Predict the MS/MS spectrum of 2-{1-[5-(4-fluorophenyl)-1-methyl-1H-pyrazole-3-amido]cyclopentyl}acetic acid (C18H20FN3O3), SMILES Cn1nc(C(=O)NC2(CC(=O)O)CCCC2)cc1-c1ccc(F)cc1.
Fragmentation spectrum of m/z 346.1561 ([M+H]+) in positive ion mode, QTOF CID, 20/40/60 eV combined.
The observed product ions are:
mz: 134.041 203.063 220.089 221.084 286.135 328.146 346.156
Abundance: 198 999 228 35 48 47 35
